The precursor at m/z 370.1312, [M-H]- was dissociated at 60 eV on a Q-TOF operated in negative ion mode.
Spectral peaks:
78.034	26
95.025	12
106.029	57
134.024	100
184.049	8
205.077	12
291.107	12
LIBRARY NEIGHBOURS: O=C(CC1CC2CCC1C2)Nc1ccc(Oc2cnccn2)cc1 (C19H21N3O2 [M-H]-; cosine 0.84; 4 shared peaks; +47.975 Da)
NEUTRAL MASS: 371.1382
FORMULA: C21H17N5O2
FRAGMENTS: 134.024 C7H4NO2-, 106.029 C6H4NO-, 95.025 C4H3N2O-, 78.034 C5H4N-
SMILES: c12ccc(C(=O)Nc3ccc(Oc4cnccn4)cc3)cc1nc(C)c(C)n2
